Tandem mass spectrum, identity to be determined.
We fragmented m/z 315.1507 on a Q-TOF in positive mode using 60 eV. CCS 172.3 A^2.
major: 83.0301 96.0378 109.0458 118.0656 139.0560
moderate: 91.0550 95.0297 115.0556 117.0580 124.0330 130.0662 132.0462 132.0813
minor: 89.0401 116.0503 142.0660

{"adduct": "[M+H]+", "precursor_ion": "C18H20FN2O2+", "diagnostic_ions": "109.0458 = fluorobenzyl", "formula": "C18H19FN2O2", "smiles": "COc1ccc(F)c(CNCC2CC(=O)Nc3ccccc32)c1"}
